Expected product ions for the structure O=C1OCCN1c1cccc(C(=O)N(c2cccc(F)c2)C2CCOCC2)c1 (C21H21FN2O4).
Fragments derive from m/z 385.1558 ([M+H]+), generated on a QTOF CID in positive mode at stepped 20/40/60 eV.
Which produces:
    91.055	7
    106.066	5
    117.058	3
    118.066	2
    134.060	4 C8H8NO+
    162.055	13 C9H8NO2+
    190.051	100
    301.099	10 C16H14FN2O3+
